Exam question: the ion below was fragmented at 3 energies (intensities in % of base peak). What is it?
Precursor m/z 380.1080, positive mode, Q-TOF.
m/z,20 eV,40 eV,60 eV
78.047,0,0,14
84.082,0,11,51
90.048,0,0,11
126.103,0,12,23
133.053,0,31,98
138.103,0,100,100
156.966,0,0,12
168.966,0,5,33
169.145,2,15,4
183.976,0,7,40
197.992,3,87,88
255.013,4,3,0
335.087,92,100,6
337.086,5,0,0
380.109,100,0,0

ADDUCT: [M+H-NH3]+
FORMULA: C20H20N4O3S
SMILES: COc1ccc(-c2nsc(NC(=O)c3ccccc3N3CCOCC3)n2)cc1
